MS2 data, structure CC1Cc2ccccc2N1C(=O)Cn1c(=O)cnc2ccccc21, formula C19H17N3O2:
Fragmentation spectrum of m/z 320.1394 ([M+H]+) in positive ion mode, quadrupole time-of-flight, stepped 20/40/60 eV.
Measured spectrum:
```
320.141(100) [C19H18N3O2+]
174.092(7) [C11H12NO+]
147.057(5) [C8H7N2O+]
146.097(38) [C10H12N+]
131.073(18) [C9H9N+]
130.066(13) [C9H8N+]
118.066(8) [C8H8N+]
117.059(8) [C8H7N+]
```
